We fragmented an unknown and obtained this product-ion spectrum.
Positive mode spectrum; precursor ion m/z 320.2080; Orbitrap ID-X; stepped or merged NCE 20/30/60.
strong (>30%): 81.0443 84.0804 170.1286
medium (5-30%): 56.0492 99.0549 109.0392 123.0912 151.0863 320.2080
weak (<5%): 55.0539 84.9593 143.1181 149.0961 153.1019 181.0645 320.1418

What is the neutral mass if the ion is [M+H]+? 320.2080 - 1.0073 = 319.2007 Da.
Q: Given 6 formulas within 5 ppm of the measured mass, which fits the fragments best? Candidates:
C16H25N5O2 -0.3 ppm, 98%
C11H26ClN9 +2.4 ppm, 45%
C13H26FN5O3 -3.9 ppm, 83%
C16H25N5O2 was retained as the molecular formula: -0.3 ppm, RDBE 7, best fragment agreement.
Reading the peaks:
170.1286 C8H16N3O+, loss of C8H10N2O
151.0863 C8H11N2O+, loss of C8H15N3O
123.0912 C7H11N2+, loss of C9H15N3O2
109.0392 C5H5N2O+, loss of C11H21N3O
99.0549 C4H7N2O+, loss of C12H19N3O
84.0804 C5H10N+, loss of C11H16N4O2; tetrahydropyridinium (piperidine type)
81.0443 C4H5N2+, loss of C12H21N3O2
Substructure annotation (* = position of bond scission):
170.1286 *N1CCCC(N2CCNC2=O)C1
151.0863 *C(=O)Cc1ccn(C(C)C)n1
123.0912 *Cc1ccn(C(C)C)n1
109.0392 *C(=O)Cc1ccn(*)n1
With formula C16H25N5O2, the structure that explains the spectrum is CC(C)n1ccc(CC(=O)N2CCCC(N3CCNC3=O)C2)n1.
